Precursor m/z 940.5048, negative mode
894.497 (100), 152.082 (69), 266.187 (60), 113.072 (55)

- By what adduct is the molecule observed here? [M+HCOO]-
- Neutral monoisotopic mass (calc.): 895.5068
- Write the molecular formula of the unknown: C47H65N11O7
- Best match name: PMX-53
- Structure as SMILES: CC(=O)NC(Cc1ccccc1)C(=O)NC1CCCNC(=O)C(CCCN=C(N)N)NC(=O)C(Cc2c[nH]c3ccccc23)NC(=O)C(CC2CCCCC2)NC(=O)C2CCCN2C1=O
- Which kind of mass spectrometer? Orbitrap ID-X
- Which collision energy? NCE 15/20/60 merged
